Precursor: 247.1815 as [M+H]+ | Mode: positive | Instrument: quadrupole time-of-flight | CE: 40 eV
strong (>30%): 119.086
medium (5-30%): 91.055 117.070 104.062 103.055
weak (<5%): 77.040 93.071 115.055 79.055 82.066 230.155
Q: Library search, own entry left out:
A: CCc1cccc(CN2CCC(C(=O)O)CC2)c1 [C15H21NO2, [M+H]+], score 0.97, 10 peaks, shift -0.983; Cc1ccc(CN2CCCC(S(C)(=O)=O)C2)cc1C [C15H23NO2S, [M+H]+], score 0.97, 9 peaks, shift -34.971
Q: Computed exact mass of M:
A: 246.1732
Q: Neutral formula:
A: C15H22N2O
Q: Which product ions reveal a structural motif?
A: 91.055 = benzyl/tropylium; 77.040 = phenyl
Q: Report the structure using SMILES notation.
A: c1ccc(CC)cc1CN1CC(C)C(C(N)=O)C1
Q: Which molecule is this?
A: (3S,4S)-1-[(3-ethylphenyl)methyl]-4-methylpyrrolidine-3-carboxamide
